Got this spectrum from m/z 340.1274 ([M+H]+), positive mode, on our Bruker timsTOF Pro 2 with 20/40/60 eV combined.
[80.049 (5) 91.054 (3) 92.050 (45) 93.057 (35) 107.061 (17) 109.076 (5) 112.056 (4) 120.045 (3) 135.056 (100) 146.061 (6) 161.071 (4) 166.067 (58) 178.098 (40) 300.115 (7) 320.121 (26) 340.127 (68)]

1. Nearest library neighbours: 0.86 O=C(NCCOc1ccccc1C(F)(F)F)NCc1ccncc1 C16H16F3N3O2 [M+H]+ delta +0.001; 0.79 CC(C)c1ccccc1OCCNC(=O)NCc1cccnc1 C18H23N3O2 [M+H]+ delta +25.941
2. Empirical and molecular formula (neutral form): C16H16F3N3O2
3. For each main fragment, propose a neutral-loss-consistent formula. 320.121 C16H16F2N3O2+, 300.115 C16H15FN3O2+, 161.071 C9H9N2O+, 109.076 C6H9N2+, 107.061 C6H7N2+, 93.057 C6H7N+, 92.050 C6H6N+, 80.049 C5H6N+
4. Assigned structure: O=C(NCCOc1ccccc1C(F)(F)F)NCc1cccnc1
